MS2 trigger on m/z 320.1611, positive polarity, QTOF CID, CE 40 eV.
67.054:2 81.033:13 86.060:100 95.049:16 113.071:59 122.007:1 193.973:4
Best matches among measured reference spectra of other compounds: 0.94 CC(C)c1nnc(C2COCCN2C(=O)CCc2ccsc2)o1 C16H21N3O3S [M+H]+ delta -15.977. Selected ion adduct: [M+H]+. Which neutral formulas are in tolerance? C11H24F3N3O2S (-1.0 ppm), C16H21N3O4 (+1.9 ppm), C14H23F2N3OS (+2.6 ppm), C11H21F4N3O3 (+6.0 ppm), C15H24F2NO2P (+8.0 ppm); 30 CHNOPSFCl formulas within 10 ppm. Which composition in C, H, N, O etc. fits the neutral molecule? C16H21N3O4. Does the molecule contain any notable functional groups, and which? amide, morpholine, furan. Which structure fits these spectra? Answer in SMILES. CC(C)c1nnc(C2COCCN2C(=O)CCc2ccoc2)o1.
